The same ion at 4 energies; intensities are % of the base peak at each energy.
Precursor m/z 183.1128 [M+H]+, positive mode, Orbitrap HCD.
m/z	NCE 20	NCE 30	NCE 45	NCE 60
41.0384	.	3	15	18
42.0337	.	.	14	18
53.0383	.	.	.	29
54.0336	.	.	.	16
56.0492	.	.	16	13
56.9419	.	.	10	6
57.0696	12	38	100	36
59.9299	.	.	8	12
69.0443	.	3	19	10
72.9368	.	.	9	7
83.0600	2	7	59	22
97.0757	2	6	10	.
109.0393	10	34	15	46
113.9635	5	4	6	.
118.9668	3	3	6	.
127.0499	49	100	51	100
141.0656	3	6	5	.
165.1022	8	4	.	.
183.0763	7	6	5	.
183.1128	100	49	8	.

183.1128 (C9H15N2O2+) rules the low-energy spectrum, and 127.0499 (C5H7N2O2+) rules the high-energy one.
formula	C9H14N2O2
smiles	CCC(C)n1nc(C(=O)O)cc1C
name	1-(butan-2-yl)-5-methyl-1H-pyrazole-3-carboxylic acid
